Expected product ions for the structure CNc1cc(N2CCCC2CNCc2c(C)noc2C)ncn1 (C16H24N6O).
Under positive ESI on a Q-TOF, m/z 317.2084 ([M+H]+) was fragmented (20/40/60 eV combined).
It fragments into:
68.0505 (7), 81.0456 (6), 110.0607 (13), 137.0830 (4), 149.0859 (4), 163.0986 (7), 191.1299 (100), 208.1564 (16), 317.2094 (49)
